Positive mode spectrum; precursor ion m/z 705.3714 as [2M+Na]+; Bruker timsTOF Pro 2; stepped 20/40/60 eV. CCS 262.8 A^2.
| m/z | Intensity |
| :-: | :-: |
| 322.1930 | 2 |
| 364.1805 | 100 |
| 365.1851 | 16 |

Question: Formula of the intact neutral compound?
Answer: C17H25F2N3O2
Question: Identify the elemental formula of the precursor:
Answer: C34H50F4N6NaO4+
Question: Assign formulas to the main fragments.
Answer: 364.1805 C17H25F2N3NaO2+
Question: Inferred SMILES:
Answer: CCOC1CC(N(C)C(=O)c2cnn(C)c2C(F)F)C12CCCC2
